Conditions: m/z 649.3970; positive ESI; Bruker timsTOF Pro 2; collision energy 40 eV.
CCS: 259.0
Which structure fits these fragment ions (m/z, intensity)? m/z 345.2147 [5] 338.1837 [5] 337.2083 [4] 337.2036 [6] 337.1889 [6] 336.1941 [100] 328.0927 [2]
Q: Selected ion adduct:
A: [2M+Na]+
Q: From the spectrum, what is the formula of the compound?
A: C20H27NO2
